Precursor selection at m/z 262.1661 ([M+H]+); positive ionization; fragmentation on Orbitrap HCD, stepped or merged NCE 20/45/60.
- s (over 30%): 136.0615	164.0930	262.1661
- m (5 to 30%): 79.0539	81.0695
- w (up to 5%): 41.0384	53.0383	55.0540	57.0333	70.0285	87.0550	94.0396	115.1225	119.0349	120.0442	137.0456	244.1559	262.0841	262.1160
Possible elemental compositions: C13H19N5O (-0.5 ppm), C13H27NS2 (+1.3 ppm), C8H19F4N5 (+4.5 ppm), C10H20FN5O2 (-4.9 ppm); 5 CHNOPSFCl formulas within 5 ppm. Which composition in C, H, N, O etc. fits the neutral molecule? C13H19N5O. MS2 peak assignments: 164.0930 C7H10N5+, 136.0615 C5H6N5+, 119.0349 C5H3N4+, 81.0695 C6H9+, 79.0539 C6H7+. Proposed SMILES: C1CC(Nc2ncnc3c2ncn3CC)CCC1O.
